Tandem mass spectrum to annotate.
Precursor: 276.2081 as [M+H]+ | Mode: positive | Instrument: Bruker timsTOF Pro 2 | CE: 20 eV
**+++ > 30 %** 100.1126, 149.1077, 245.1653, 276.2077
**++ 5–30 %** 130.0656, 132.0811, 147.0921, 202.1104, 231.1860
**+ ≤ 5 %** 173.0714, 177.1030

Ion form [M+H]+; neutral M computed as 276.2081 - 1.0073 = 275.2008.
My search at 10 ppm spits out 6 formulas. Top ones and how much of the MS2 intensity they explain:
C13H26FN3O2 -0.3 ppm, 43%
C14H30NO2P -2.2 ppm, 43%
C16H25N3O +3.9 ppm, 99%
C9H22FN9 +9.5 ppm, 43%
Given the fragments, C16H25N3O is the most plausible formula (+3.9 ppm; RDBE 6).
Peak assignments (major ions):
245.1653 C15H21N2O+, loss of methylamine (CH5N)
202.1104 C12H14N2O+, loss of C4H12N
149.1077 C9H13N2+, loss of C7H13NO
147.0921 C9H11N2+, loss of C7H15NO
132.0811 C9H10N+, loss of C7H16N2O
130.0656 C9H8N+, loss of C7H18N2O
100.1126 C6H14N+, loss of C10H12N2O
These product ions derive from CNC(CC(C)C)C(=O)NC(c1ccncc1)C1CC1, molecular formula C16H25N3O.
